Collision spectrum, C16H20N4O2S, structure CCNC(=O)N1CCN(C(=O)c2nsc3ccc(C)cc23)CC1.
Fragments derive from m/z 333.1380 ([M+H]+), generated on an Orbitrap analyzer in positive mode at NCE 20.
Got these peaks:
1) 194.027,0.06
2) 219.059,0.13 C11H11N2OS+
3) 262.101,1.00 C13H16N3OS+
4) 288.080,0.04 C14H14N3O2S+
